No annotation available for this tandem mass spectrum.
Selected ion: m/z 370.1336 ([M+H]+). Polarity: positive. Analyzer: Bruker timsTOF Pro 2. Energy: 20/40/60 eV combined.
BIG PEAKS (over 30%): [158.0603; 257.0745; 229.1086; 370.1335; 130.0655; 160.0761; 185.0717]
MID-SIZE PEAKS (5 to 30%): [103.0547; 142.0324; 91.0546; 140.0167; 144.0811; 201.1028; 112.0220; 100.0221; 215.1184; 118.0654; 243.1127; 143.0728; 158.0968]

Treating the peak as [M+H]+ leaves a neutral of 370.1336 - 1.0073 = 369.1263 Da.
Elemental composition C18H19N5O2S (+1.0 ppm, RDBE 12), picked from 94 formulas within 10 ppm.
Annotated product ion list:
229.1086 C12H13N4O+, loss of C6H7NOS
142.0324 C6H8NOS+, loss of C12H12N4O
140.0167 C6H6NOS+, loss of C12H14N4O
112.0220 C5H6NS+, loss of C13H14N4O2
91.0546 C7H7+, loss of C11H13N5O2S
Note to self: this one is Cc1ccc(-n2cc(C(=O)N3CCOCC3c3nc(C)cs3)nn2)cc1, C18H19N5O2S.
